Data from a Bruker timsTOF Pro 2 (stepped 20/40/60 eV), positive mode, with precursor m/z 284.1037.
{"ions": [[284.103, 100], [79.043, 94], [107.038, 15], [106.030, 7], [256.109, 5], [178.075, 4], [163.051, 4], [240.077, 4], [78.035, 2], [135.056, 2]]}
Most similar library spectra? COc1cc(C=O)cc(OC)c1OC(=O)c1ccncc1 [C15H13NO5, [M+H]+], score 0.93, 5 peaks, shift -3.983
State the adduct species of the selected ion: [M+H]+
Empirical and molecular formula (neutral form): C15H13N3O3
Annotate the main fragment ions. 256.109 C14H14N3O2+, 240.077 C13H10N3O2+, 178.075 C9H10N2O2+, 163.051 C8H7N2O2+, 79.043 C5H5N+
Degree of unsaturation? 11
SMILES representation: COc1ccc(-c2noc(-c3ccncc3)n2)cc1OC
